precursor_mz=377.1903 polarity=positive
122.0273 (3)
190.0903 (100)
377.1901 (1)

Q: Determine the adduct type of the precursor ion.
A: [M+H]+
Q: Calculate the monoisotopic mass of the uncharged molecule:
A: 376.1821
Q: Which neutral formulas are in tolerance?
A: C20H28N2O3S (+2.6 ppm), C11H25N10O3P (-4.9 ppm), C18H27F3N2OS (+9.0 ppm); 75 CHNOPSFCl formulas within 10 ppm
Q: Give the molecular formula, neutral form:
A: C20H28N2O3S
Q: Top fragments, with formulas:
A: 190.0903 C8H16NO2S+
Q: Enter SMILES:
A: O=C(NC1CCc2ccccc2CC1)N1CCC2(CCC2)S(=O)(=O)CC1
Q: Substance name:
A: 5,5-dioxo-N-{6,7,8,9-tetrahydro-5H-benzo[7]annulen-7-yl}-5lambda6-thia-8-azaspiro[3.6]decane-8-carboxamide
Q: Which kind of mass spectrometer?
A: Bruker timsTOF Pro 2
Q: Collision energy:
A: 20 eV
Q: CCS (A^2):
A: 185.9
